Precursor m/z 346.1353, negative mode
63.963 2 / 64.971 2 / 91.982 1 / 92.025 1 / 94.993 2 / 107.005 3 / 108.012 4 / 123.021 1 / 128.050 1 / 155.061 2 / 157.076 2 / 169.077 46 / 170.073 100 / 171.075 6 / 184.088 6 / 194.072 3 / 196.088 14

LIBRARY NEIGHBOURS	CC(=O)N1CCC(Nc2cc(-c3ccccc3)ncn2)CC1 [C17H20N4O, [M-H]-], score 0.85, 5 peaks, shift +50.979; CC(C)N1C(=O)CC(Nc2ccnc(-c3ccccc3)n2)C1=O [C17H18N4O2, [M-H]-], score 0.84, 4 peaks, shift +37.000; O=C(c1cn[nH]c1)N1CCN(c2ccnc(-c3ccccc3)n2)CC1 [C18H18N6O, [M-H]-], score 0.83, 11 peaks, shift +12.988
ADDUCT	[M-H]-
FORMULA	C16H21N5O2S
PRECURSOR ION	C16H20N5O2S-
RDBE	9
GROUPS	sulfonamide, benzene ring, piperazine, pyrimidine
SMILES	CCNS(=O)(=O)N1CCN(c2ccnc(-c3ccccc3)n2)CC1
INSTRUMENT	Bruker timsTOF Pro 2
COLLISION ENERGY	60 eV
CCS	188.1
